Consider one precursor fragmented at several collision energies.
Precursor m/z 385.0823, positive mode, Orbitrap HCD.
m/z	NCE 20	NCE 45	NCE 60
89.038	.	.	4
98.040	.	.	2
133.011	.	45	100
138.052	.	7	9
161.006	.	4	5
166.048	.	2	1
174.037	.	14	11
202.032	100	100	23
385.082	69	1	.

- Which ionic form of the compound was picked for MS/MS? [M+H]+
- Annotate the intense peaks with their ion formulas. 202.032 C11H8NOS+
- Formula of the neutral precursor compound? C17H15F3N2O3S
- Give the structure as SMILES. Cc1nc(-c2ccccc2)c(C(=O)N2CC(C(=O)O)C(C(F)(F)F)C2)s1
